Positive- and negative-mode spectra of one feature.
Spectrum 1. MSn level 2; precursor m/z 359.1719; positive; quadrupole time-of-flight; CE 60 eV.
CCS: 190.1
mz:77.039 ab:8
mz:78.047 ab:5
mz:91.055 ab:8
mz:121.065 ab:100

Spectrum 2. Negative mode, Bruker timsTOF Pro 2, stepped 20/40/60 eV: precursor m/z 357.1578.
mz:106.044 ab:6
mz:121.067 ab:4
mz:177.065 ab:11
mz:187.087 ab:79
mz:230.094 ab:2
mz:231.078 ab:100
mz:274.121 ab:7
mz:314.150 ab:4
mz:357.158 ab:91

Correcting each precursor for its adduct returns 358.1646 from 359.1719 as [M+H]+, 358.1651 from 357.1578 as [M-H]-.
Formula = C18H22N4O4
Fragments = from the [M+H]+ precursor, 121.065 C8H9O+; 91.055 C7H7+; 78.047 C6H6+; 77.039 C6H5+
Smiles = COc1ccc(Cn2cc(C(=O)N3CCOC(CC(N)=O)C3)cn2)cc1
